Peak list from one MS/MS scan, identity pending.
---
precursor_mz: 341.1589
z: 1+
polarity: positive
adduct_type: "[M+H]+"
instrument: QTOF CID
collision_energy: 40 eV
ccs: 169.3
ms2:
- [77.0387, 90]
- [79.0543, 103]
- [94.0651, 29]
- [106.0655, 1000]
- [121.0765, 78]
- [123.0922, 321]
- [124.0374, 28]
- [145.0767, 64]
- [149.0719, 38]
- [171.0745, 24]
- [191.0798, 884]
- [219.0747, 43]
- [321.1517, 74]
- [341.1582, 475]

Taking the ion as [M+H]+, the neutral mass is 341.1589 - 1.0073 = 340.1516 Da.
Of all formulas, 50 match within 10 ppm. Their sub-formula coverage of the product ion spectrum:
C11H17FN10O2 -1.1 ppm, 100%
C16H19F3N4O +1.6 ppm, 100%
C9H16F4N10 +6.1 ppm, 98%
Coverage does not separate C16H19F3N4O from C11H17FN10O2; the formula is C16H19F3N4O (+1.6 ppm, RDBE 8).
Assigned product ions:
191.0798 C8H10F3N2+, loss of C8H10N2O
123.0922 C7H11N2+, loss of C9H9F3N2O
121.0765 C7H9N2+, loss of C9H11F3N2O
106.0655 C7H8N+, loss of C9H12F3N3O
77.0387 C6H5+, loss of C10H15F3N4O
Q: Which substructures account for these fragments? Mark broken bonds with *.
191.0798 *Cc1c(C)nn(CC(F)(F)F)c1C
123.0922 *NCc1cncc(C)c1
121.0765 *NCc1cncc(C)c1
106.0655 *Cc1cncc(C)c1
Taken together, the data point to FC(F)(F)Cn1nc(C)c(CC(=O)NCc2cncc(C)c2)c1C (C16H19F3N4O).
